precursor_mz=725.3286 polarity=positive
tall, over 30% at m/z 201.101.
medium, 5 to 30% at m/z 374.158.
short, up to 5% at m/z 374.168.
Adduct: [2M+Na]+
Formula: C19H21N5O2
Fragments: 374.158 C19H21N5NaO2+
Smiles: CNC(=O)c1ccc(CN(C)Cc2c(O)nnn2-c2ccccc2)cc1
Name: 4-({[(4-hydroxy-1-phenyl-1H-1,2,3-triazol-5-yl)methyl](methyl)amino}methyl)-N-methylbenzamide
Instrument: Bruker timsTOF Pro 2
Collision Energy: 40 eV
Ccs: 263.8
